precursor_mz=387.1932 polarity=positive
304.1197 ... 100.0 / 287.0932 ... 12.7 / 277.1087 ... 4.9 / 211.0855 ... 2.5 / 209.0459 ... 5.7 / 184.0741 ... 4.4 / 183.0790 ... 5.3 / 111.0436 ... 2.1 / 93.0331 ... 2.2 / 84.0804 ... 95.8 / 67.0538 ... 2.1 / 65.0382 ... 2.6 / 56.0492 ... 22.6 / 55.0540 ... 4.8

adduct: [M+H]+
formula: C22H22N6O
class: Diphenylethers
groups: secondary amine, benzene ring, piperidine, pyrazole, pyrimidine
smiles: Nc1ncnc2c1c(-c1ccc(Oc3ccccc3)cc1)nn2C1CCCNC1
name: Btk inhibitor 1
instrument: Orbitrap ID-X
collision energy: NCE 60%
